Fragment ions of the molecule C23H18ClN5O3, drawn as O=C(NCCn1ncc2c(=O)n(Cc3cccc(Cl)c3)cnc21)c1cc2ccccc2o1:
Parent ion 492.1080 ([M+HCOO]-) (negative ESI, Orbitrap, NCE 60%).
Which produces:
strong (> 30 %): m/z 44.9978 134.0232 259.0393
weak (≤ 5 %): m/z 117.0343
